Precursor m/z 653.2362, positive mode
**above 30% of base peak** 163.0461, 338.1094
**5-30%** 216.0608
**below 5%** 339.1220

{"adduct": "[2M+Na]+", "formula": "C16H17N3O4", "instrument": "Bruker timsTOF Pro 2", "collision_energy": "stepped 20/40/60 eV"}
